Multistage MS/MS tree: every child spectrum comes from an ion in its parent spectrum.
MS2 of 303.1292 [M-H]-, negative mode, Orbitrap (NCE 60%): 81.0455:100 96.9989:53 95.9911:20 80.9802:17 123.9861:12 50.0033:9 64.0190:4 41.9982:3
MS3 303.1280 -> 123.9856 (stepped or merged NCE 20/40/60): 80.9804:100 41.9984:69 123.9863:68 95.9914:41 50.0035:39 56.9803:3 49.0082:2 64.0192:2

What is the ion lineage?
C15H19N4OS- -(C10H17N3)-> C5H2NOS-
Which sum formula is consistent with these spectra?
C15H20N4OS
Molecular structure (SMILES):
Cc1nccn1CC1CCN(C(=O)Nc2cccs2)CC1
